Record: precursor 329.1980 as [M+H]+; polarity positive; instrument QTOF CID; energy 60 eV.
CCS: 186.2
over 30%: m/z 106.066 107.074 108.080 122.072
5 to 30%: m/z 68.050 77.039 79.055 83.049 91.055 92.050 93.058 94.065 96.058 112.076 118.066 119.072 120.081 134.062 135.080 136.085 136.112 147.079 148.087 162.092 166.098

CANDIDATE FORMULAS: C10H26ClFN8O (+1.6 ppm), C18H24N4O2 (+2.4 ppm), C17H28O6 (+6.5 ppm); 30 CHNOPSFCl formulas within 10 ppm
FORMULA: C18H24N4O2
PRECURSOR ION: C18H25N4O2+
DIAGNOSTIC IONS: 77.039 = phenyl
RDBE: 9
GROUPS: amide; benzene ring
SMILES: n1nc(C2CCOCC2)[nH]c1CC(=O)N(CC)c1ccccc1C
